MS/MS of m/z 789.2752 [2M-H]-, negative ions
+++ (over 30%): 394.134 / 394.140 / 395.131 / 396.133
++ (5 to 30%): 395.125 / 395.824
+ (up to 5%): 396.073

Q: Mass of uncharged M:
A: 395.1401
Q: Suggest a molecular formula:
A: C22H22ClN3O2
Q: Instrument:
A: Bruker timsTOF Pro 2
Q: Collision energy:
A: 20 eV
Q: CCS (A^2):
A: 266.1
